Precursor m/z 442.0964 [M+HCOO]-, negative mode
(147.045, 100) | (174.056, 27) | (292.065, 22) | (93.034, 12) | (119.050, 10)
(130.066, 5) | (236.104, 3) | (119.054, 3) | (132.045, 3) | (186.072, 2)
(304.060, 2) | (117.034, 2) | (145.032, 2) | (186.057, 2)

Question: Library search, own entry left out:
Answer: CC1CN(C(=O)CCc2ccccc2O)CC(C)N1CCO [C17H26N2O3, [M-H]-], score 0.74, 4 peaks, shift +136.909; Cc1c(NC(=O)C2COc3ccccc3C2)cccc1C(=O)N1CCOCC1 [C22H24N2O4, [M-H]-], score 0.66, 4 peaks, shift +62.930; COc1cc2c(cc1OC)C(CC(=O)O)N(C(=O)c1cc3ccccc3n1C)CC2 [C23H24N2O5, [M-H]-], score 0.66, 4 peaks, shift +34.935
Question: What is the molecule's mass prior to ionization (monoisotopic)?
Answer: 397.0984
Question: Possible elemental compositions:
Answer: C21H19NO5S (-0.5 ppm), C11H21Cl2N9OS (+3.8 ppm), C19H13F6N3 (-8.0 ppm); 171 CHNOPSFCl formulas within 10 ppm
Question: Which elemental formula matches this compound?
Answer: C21H19NO5S
Question: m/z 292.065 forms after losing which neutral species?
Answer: C8H6O3
Question: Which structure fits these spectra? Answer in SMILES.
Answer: O=c1oc2ccccc2cc1C(=O)N(Cc1ccccc1)C1CCS(=O)(=O)C1
Question: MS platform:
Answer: Bruker timsTOF Pro 2
Question: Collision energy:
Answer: 40 eV
Question: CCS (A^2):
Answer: 199.9
